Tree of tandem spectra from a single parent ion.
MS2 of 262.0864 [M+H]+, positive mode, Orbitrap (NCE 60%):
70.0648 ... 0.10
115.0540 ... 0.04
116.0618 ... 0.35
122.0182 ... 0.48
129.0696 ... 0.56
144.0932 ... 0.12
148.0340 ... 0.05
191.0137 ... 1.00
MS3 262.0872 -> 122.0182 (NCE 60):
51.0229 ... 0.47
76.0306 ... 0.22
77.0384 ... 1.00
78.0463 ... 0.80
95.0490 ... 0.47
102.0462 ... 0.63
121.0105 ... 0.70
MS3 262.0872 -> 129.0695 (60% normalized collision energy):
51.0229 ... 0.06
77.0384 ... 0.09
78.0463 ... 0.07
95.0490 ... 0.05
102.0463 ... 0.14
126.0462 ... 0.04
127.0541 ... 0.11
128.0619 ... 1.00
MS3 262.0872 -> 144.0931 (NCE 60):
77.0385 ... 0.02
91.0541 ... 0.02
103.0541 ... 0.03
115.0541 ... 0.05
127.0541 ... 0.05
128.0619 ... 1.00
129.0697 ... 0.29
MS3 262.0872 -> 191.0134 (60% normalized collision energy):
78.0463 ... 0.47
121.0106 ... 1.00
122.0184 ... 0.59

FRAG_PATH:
C12H15F3NS+ -(C5H9F3N)-> C7H6S+
C12H15F3NS+ -(C2H6F3NS)-> C10H9+
C12H15F3NS+ -(CH3F3NS)-> C11H12+
C12H15F3NS+ -(C4H9N)-> C8H6F3S+
1. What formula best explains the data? C12H14F3NS
2. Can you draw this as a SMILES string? FC(F)(F)Sc1ccc(C2CCCNC2)cc1
3. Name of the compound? 3-[4-[(Trifluoromethyl)thio]phenyl]piperidine
